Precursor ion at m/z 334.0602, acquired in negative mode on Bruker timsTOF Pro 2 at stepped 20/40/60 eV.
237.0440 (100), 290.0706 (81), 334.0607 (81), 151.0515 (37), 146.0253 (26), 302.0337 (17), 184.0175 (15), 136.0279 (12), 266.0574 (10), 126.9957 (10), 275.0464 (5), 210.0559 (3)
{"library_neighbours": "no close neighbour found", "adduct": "[M-H]-", "formula": "C15H14ClN3O4", "precursor_ion": "C15H13ClN3O4-", "fragments": "302.0337 C14H9ClN3O3-, 290.0706 C14H13ClN3O2-, 266.0574 C14H8N3O3-, 184.0175 C8H7ClNO2-, 151.0515 C7H7N2O2-, 146.0253 C8H4NO2-, 126.9957 C6H4ClO-", "neutral_losses": "CH4O (methanol) to 302.0337; CO2 (carbon dioxide) to 290.0706", "rdbe": "10", "smiles": "COC(=O)c1n[nH]c2c1CN(C(=O)c1cc(O)ccc1Cl)CC2"}
